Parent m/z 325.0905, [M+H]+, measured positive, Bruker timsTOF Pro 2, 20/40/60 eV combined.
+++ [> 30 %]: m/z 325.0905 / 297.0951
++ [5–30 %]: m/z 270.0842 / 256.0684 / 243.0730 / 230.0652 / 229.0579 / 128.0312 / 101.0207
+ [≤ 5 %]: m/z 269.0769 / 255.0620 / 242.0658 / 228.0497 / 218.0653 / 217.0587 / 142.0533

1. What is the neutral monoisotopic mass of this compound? 324.0823
2. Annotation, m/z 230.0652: C13H8F2N2+
3. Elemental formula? C17H10F2N4O
4. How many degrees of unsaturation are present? 14
5. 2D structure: c12cc(F)c(F)cc1[nH]c(-c1ccc(Oc3cnccn3)cc1)n2
